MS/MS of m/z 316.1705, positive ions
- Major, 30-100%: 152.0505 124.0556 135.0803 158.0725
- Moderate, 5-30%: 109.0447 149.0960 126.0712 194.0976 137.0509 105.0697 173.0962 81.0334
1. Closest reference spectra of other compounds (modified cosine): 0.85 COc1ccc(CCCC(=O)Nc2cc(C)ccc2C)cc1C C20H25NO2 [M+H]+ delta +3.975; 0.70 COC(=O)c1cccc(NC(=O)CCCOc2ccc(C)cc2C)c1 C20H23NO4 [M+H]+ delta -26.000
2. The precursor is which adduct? [M+H]+
3. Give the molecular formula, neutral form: C19H22FNO2
4. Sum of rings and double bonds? 9
5. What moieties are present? amide; methoxy; benzene ring; aryl fluoride
6. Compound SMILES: COc1ccc(CCCC(=O)Nc2cccc(F)c2C)c(C)c1
7. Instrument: Orbitrap ID-X
8. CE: NCE 60
